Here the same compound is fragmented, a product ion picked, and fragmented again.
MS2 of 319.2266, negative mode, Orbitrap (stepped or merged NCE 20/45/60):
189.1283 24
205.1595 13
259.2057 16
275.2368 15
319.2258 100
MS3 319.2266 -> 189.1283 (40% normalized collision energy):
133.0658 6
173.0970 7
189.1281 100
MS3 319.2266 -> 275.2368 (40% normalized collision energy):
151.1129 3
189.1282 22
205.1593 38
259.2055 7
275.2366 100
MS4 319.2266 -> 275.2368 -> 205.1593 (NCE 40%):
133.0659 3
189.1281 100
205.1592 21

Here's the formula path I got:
C20H31O3- -(C7H14O2)-> C13H17O-
C20H31O3- -(CO2)-> C19H31O- -(C5H10)-> C14H21O-
In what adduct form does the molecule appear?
[M-H]-
Identify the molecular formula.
C20H32O3
What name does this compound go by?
6-Oxocativic acid
Propose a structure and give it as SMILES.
CC1=CC(=O)C2C(C)(C)CCCC2(C)C1CCC(C)CC(=O)O
